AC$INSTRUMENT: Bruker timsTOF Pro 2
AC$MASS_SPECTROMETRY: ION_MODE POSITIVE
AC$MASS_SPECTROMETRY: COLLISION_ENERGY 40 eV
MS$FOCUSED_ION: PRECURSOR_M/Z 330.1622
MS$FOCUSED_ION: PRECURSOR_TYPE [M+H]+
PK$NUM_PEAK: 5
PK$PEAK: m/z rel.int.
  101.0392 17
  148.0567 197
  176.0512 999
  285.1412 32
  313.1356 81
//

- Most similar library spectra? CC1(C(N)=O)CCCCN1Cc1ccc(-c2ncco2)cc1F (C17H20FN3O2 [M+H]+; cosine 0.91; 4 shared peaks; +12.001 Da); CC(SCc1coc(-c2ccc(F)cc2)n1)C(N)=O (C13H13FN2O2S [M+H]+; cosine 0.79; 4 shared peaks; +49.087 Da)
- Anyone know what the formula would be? C18H20FN3O2
- In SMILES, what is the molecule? NC(=O)C12CCCC1CN(Cc1ccc(-c3ncco3)cc1F)C2
- Common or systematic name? rac-(3aR,6aR)-2-{[2-fluoro-4-(1,3-oxazol-2-yl)phenyl]methyl}-octahydrocyclopenta[c]pyrrole-3a-carboxamide
